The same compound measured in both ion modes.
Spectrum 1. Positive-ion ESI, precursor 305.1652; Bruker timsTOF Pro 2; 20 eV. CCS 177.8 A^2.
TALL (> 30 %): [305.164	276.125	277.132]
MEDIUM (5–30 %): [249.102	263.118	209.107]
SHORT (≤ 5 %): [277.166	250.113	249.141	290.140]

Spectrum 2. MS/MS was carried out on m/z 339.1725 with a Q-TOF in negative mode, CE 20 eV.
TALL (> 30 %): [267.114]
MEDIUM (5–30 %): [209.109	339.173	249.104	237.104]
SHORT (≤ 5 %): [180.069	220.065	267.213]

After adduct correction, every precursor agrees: 340.1791 from 305.1652 as [M+H-2H2O]+, 340.1798 from 339.1725 as [M-H]-.
Question: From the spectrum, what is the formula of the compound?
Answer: C20H24N2O3
Question: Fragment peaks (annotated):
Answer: from the [M-H]- precursor, 267.114 C16H15N2O2-, 249.104 C16H13N2O-, 237.104 C15H13N2O-, 209.109 C14H13N2-
Question: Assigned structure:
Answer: CCn1c2ccccc2c2cc(NC(=O)C(O)C(C)(O)CC)ccc21
